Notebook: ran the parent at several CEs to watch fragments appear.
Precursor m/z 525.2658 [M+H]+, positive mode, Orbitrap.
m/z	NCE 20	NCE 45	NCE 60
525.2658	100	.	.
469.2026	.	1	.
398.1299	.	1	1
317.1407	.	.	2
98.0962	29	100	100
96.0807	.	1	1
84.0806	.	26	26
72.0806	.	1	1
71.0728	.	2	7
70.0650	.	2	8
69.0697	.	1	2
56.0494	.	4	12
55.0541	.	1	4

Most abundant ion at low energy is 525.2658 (C27H37N6O3S+); at high energy it is 98.0962 (C6H12N+).
- Based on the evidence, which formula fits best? C27H36N6O3S
- Substance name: Fedratinib
- Any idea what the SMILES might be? Cc1cnc(Nc2ccc(OCCN3CCCC3)cc2)nc1Nc1cccc(S(=O)(=O)NC(C)(C)C)c1
